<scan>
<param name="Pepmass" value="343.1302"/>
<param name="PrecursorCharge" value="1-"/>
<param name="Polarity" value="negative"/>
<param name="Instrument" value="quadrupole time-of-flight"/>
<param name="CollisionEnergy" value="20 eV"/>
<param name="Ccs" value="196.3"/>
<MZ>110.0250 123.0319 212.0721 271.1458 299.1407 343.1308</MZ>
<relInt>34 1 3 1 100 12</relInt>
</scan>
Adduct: [M-H]-
Formula: C18H20N2O5
Smiles: O=C(O)c1coc(C(=O)NCC(c2ccccc2)N2CCOCC2)c1
